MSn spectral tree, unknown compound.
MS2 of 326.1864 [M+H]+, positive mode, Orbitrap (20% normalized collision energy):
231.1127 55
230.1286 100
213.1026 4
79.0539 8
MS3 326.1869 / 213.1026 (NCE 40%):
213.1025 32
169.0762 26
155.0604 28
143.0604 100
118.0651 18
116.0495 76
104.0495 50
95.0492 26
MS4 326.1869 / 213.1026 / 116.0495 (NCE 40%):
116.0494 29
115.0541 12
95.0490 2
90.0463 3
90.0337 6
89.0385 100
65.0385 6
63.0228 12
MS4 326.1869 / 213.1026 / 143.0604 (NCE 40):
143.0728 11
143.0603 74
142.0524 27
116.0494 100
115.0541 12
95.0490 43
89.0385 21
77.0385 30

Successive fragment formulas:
C19H24N3O2+, minus C6H11NO gives C13H13N2O+, minus C4H6O gives C9H7N2+
FORMULA	C19H23N3O2
SMILES	CC(C)c1cc(C(=O)NC2C=CC(CO)C2)nn1-c1ccccc1
